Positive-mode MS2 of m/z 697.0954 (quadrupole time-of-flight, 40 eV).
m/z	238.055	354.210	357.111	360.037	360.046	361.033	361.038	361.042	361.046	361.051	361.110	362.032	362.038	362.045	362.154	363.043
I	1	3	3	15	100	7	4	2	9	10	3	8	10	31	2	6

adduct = [2M+Na]+
neutral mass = 337.0539
formula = C16H16ClNO3S
